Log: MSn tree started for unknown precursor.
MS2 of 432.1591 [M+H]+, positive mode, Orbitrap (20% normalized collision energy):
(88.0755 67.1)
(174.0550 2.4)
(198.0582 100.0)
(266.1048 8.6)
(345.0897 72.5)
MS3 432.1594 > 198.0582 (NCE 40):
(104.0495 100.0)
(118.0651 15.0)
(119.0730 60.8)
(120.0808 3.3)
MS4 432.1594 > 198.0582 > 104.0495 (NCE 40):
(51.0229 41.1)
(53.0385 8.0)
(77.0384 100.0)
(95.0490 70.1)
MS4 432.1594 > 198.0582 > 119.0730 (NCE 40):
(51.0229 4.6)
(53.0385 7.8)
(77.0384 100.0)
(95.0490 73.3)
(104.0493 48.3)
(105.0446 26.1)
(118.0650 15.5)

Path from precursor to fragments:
C21H26N3O5S+ -(C12H14N2O3)-> C9H12NO2S+ -(C2H6O2S)-> C7H6N+
C21H26N3O5S+ -(C12H14N2O3)-> C9H12NO2S+ -(CH3O2S)-> C8H9N+
Q: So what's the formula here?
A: C21H25N3O5S
Q: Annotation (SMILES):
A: CC(C(=O)Nc1ccccc1C(=O)N1CCOCC1)N(c1ccccc1)S(C)(=O)=O
